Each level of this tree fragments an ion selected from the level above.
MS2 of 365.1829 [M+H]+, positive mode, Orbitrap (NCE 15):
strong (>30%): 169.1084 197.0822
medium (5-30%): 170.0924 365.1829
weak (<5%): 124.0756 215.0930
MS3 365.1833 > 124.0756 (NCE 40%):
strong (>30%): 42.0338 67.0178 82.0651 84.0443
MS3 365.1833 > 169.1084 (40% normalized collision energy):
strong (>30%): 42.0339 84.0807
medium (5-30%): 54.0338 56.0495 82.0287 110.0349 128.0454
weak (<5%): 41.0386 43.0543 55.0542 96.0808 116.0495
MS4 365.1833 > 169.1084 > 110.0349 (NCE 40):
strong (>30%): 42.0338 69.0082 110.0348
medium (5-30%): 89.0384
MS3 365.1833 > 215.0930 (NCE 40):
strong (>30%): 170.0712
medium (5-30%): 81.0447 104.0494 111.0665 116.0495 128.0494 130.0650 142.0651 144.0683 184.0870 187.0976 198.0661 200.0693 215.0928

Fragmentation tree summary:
C18H21N8O+ -(C11H8N4)-> C7H13N4O+ -(C3H9N)-> C4H4N3O+
1. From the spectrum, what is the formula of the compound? C18H20N8O
2. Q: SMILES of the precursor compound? Cc1c(C(=O)Nc2[nH]nc3c2c(-c2ccccc2)nn3C)nnn1C(C)C
